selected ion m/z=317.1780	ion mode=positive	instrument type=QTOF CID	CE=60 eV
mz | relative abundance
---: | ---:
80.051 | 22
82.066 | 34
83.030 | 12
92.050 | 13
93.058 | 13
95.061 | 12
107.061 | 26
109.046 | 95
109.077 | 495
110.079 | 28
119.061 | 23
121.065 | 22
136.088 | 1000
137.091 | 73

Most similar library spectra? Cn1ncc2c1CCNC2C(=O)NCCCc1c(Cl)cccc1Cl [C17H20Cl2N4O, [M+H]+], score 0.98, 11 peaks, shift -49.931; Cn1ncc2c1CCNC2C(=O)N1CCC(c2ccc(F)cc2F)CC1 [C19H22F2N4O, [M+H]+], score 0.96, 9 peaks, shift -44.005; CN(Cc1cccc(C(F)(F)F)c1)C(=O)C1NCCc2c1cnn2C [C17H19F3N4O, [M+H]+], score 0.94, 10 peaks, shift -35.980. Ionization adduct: [M+H]+. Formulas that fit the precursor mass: C17H21FN4O (+2.5 ppm), C12H21F5N4 (+6.6 ppm), C11H26ClFN4O3 (+9.4 ppm); 25 CHNOPSFCl formulas within 10 ppm. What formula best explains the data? C17H21FN4O. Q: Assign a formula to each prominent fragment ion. 109.046 C7H6F+, 82.066 C5H8N+. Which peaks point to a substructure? 109.046 = fluorobenzyl. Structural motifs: amide, secondary amine, benzene ring, pyrazole, aryl fluoride. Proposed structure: CCN(Cc1cccc(F)c1)C(=O)C1NCCc2c1cnn2C.
